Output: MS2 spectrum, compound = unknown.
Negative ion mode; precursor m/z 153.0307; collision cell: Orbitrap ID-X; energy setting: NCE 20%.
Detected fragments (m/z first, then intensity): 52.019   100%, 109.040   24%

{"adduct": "[M-H]-", "fragments": "109.040 C5H5N2O-", "neutral_losses": "CO2 (carbon dioxide) to 109.040", "formula": "C6H6N2O3", "rdbe": "5", "smiles": "Cn1nc(C(=O)O)ccc1=O"}
